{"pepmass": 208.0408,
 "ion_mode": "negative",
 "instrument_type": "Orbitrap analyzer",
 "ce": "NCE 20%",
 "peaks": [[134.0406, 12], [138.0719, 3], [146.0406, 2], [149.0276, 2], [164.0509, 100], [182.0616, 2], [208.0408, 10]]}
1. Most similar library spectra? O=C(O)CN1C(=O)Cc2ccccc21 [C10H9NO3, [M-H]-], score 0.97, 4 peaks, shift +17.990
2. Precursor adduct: [M-H]-
3. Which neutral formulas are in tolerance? C5H9ClFN5O (+0.5 ppm), C13H7NO2 (+1.9 ppm), C8H10F3NS (-2.5 ppm), C10H8FNO3 (-3.6 ppm); 6 CHNOPSFCl formulas within 5 ppm
4. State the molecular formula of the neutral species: C10H8FNO3
5. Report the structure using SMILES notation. O=C(O)CN1C(=O)Cc2cc(F)ccc21
